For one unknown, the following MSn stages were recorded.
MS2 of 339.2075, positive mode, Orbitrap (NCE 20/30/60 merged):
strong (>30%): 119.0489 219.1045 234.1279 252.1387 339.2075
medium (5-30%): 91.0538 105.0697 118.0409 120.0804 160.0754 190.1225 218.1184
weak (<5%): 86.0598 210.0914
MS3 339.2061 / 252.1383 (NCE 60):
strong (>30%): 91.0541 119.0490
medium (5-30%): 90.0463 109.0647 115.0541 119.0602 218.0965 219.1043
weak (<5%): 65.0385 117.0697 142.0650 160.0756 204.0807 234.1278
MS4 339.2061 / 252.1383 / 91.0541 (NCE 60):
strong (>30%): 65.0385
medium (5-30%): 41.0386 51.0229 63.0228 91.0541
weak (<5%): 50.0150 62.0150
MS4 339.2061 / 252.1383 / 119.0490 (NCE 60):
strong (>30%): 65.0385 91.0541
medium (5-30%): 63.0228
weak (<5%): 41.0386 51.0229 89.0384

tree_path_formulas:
C21H27N2O2+, minus C4H9NO gives C17H18NO+, minus C10H11NO gives C7H7+
C21H27N2O2+, minus C4H9NO gives C17H18NO+, minus C9H11N gives C8H7O+
Question: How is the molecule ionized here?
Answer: [M+H]+
Question: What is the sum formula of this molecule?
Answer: C21H26N2O2
Question: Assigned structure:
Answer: CC(C)c1ccccc1NC(=O)c1ccc(CN2CCOCC2)cc1
